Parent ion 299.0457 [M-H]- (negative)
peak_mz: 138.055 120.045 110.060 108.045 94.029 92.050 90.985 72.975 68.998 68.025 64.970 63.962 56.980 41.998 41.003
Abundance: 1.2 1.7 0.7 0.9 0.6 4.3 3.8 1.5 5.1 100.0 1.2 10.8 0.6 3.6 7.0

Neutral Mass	300.0528
Formula	C10H12N4O5S
Class	Organic acids and derivatives > Carboxylic acids and derivatives > Amino acids, peptides, and analogues
Groups	carboxylic acid, lactam, sulfone
Smiles	C1(C)(Cn2ccnn2)C(C(=O)O)N2C(=O)CC2S1(=O)=O
Name	Tazobactam
Instrument	Orbitrap ID-X
Collision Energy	NCE 60%
